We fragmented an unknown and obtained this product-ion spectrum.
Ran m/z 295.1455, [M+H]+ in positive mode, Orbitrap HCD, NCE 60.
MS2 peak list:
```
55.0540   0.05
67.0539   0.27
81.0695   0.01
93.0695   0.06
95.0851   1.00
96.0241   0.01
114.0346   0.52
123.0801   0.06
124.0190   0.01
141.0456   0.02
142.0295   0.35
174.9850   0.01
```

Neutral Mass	294.1380
Precursor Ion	C15H20FN2O3+
Fragments	95.0851 C7H11+, 93.0695 C7H9+, 67.0539 C5H7+
Formula	C15H19FN2O3
Rdbe	7
Groups	ester, amide, methoxy, pyridine, aryl fluoride
Smiles	COC(=O)C1CCCCC1(C)NC(=O)c1ccc(F)cn1
